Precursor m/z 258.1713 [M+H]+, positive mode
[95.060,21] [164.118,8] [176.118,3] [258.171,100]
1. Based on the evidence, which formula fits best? C14H19N5
2. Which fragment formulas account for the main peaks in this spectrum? 164.118 C9H14N3+; 95.060 C5H7N2+
3. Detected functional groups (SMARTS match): pyrazole; pyrimidine
4. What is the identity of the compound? 2-methyl-N-[(1-methyl-1H-pyrazol-4-yl)methyl]-5,6,7,8-tetrahydroquinazolin-4-amine
5. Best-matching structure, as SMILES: Cc1nc2c(c(NCc3cnn(C)c3)n1)CCCC2
6. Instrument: Orbitrap ID-X
7. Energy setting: NCE 20%
